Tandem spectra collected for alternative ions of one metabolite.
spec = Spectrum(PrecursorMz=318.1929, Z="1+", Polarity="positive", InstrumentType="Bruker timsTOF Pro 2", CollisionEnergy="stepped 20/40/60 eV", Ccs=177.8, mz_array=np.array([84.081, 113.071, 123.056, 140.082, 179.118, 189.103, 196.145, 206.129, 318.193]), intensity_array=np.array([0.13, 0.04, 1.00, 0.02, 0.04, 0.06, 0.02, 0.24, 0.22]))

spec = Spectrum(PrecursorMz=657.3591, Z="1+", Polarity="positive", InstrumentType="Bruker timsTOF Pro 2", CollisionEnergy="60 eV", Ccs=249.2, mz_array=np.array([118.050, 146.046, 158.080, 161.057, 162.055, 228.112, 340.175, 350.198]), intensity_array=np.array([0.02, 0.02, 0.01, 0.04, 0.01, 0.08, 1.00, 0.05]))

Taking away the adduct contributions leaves 317.1856 from 318.1929 as [M+H]+, 317.1849 from 657.3591 as [2M+Na]+.
FORMULA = C16H23N5O2
FRAGMENTS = from the [2M+Na]+ precursor, 340.175 C16H23N5NaO2+
SMILES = CCn1cc(OC2CCCC2NC(=O)c2n[nH]c(C)c2C)cn1
